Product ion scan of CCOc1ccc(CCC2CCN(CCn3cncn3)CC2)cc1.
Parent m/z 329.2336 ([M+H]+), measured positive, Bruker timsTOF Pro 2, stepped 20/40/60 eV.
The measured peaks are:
(77.0394 3) (C6H5+)
(84.0817 4) (C5H10N+)
(96.0813 6) (C6H10N+)
(107.0497 50) (C7H7O+)
(110.0970 9) (C7H12N+)
(135.0811 21) (C9H11O+)
(260.2017 49) (C17H26NO+)
(329.2346 100) (C19H29N4O+)
